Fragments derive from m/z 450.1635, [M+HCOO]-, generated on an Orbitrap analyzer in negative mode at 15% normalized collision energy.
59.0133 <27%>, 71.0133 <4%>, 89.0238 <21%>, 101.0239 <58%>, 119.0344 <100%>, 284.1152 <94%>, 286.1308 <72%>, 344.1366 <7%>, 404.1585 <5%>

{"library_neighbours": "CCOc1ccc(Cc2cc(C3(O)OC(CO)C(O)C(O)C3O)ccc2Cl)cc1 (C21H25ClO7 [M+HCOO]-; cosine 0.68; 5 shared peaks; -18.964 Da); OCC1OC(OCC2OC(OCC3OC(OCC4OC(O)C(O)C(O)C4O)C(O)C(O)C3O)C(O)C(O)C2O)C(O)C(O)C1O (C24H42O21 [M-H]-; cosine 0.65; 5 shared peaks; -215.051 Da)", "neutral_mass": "405.1648", "candidate_formulas": "C18H23N5O6 (+1.1 ppm), C11H29ClFN9S2 (-1.7 ppm), C15H30ClF2N3O3S (-2.8 ppm), C22H26F2NO2P (-4.0 ppm), C12H25F2N5O8 (-4.5 ppm); 62 CHNOPSFCl formulas within 5 ppm", "formula": "C18H23N5O6", "class": "Pteridines and derivatives", "np_class": "Alkaloids / Pseudoalkaloids", "smiles": "CN(C)c1cc2c(cc1C)nc1c(=O)[nH]c(=O)nc-1n2CC(O)C(O)C(O)CO", "name": "Roseoflavin", "main_genus": "Streptomyces"}
